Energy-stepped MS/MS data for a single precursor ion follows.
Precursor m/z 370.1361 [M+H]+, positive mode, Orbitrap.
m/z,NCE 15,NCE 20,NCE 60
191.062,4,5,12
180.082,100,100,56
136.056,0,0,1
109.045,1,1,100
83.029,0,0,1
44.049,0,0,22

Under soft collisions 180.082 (C10H11FNO+) leads; under hard collisions 109.045 (C7H6F+) leads.
Determine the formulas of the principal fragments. 191.062 C10H8FN2O+; 180.082 C10H11FNO+; 109.045 C7H6F+; 44.049 C2H6N+
Which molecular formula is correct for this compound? C20H17F2N3O2
Putative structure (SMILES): O=C(Cc1ccc(F)cc1)NCCOc1ccc(-c2ccc(F)cc2)nn1
